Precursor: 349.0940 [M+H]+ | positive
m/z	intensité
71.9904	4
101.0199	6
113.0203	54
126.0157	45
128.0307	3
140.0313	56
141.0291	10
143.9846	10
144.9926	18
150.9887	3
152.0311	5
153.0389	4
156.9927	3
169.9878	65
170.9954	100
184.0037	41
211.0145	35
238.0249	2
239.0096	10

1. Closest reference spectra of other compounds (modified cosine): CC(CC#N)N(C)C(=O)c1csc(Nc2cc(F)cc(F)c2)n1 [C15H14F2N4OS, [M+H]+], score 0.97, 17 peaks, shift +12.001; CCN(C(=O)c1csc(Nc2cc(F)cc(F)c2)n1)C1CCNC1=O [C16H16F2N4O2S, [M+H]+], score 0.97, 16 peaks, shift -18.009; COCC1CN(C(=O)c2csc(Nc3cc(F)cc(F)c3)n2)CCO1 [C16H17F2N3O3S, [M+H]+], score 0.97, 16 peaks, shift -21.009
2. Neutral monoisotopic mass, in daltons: 348.0856
3. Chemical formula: C16H14F2N4OS
4. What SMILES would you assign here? N#CC1CCC(NC(=O)c2csc(Nc3cc(F)cc(F)c3)n2)C1
5. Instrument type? Bruker timsTOF Pro 2
6. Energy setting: 60 eV
7. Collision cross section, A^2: 182.8
